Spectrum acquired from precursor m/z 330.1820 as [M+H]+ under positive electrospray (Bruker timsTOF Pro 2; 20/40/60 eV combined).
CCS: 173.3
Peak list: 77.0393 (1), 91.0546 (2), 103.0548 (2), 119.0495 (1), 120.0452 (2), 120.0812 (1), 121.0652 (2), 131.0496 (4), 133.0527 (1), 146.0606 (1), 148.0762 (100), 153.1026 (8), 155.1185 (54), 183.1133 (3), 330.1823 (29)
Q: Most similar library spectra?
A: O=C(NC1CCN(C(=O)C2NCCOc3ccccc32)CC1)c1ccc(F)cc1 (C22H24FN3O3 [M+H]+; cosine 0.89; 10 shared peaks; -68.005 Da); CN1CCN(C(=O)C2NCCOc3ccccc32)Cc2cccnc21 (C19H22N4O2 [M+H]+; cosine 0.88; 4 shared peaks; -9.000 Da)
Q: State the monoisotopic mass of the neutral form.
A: 329.1739
Q: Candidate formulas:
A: C9H25FN7O3P (+2.0 ppm), C18H23N3O3 (+2.4 ppm), C10H27N5O5S (+4.4 ppm), C13H23F4N3O2 (+6.3 ppm), C11H28N3O6P (+9.6 ppm); 36 CHNOPSFCl formulas within 10 ppm
Q: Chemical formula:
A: C18H23N3O3
Q: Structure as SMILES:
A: C1CC2(CCNC2=O)CCN1C(=O)C1NCCOc2ccccc21
